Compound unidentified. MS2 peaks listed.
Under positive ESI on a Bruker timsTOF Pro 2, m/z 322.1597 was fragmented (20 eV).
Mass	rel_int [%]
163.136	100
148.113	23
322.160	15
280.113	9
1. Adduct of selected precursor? [M+H]+
2. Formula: C16H23N3O2S
3. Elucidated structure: Cc1ccc(C)c(N(C(C)C)S(=O)(=O)c2cn(C)c(C)n2)c1
